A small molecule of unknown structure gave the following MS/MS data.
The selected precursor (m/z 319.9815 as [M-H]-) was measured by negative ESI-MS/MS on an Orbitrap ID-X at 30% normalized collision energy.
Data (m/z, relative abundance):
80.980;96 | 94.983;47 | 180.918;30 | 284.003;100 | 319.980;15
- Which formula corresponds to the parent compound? C11H12ClNO4S2
- What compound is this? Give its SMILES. COC(CNS(=O)(=O)c1ccc(Cl)s1)c1ccco1
